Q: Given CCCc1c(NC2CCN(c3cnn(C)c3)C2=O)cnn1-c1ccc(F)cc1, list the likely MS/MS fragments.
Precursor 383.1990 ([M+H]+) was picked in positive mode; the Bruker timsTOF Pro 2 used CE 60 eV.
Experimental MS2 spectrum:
95.030=48 = C6H4F+
108.056=13 = C5H6N3+
110.072=29 = C5H8N3+
122.041=100
124.055=12
136.056=33
148.057=13
160.057=14 = C10H7FN+
162.068=16 = C8H8N3O+
163.067=28 = C9H8FN2+
164.086=59
176.079=13
187.067=71 = C11H8FN2+
190.078=39 = C10H9FN3+
191.088=13
204.094=21 = C11H11FN3+
